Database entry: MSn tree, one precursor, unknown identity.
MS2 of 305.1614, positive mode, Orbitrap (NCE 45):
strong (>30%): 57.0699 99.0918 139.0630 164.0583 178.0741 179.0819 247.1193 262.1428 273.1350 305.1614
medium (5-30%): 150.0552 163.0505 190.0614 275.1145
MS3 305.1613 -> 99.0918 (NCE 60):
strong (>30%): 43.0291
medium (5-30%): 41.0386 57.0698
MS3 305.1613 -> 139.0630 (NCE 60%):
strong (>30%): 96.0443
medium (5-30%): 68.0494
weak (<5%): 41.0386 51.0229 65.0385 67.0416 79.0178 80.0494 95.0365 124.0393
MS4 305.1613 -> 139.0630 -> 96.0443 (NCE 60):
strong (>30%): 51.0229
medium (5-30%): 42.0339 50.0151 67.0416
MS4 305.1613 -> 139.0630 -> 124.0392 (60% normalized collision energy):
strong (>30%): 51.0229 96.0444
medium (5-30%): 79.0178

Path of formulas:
C15H21N4O3+ -(C8H12N3O)-> C7H9NO2+ -(C2H3O)-> C5H6NO+
C15H21N4O3+ -(C8H12N3O)-> C7H9NO2+ -(CH3)-> C6H6NO2+
Adduct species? [M+H]+. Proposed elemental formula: C15H20N4O3. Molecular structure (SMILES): COc1ccc(OC)c(Nc2nc(=O)c(C(C)(C)C)n[nH]2)c1.
